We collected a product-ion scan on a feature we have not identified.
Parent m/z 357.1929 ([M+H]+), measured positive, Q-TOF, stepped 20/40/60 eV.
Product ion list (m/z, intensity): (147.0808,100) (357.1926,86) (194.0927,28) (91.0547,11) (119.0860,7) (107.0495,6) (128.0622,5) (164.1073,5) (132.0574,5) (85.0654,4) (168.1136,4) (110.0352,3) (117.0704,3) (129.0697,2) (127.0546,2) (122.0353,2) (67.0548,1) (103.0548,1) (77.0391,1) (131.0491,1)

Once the [M+H]+ adduct is accounted for, M = 357.1929 - 1.0073 = 356.1856 Da.
Filtering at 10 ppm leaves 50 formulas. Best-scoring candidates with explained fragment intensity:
C12H24N10OS +0.3 ppm, 100%
C19H24N4O3 +2.2 ppm, 100%
C13H25N8O2P +5.1 ppm, 100%
C12H21FN10O2 +6.5 ppm, 100%
Tie-break: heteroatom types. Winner C19H24N4O3 (+2.2 ppm, RDBE 10); runner-up C12H24N10OS needs more element kinds.
Assigned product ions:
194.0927 C9H12N3O2+, loss of C10H13NO
147.0808 C10H11O+, loss of C9H14N4O2
119.0860 C9H11+, loss of C10H14N4O3
107.0495 C7H7O+, loss of C12H18N4O2; hydroxybenzyl
91.0547 C7H7+, loss of C12H18N4O3; benzyl/tropylium
Fragment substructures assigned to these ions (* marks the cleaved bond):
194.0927 *C(=O)Nc1cnn(CC2CCCO2)c1
147.0808 *CCc1ccc2c(c1)CCO2
The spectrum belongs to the C19H24N4O3 compound O=C(NCCc1ccc2c(c1)CCO2)Nc1cnn(CC2CCCO2)c1.
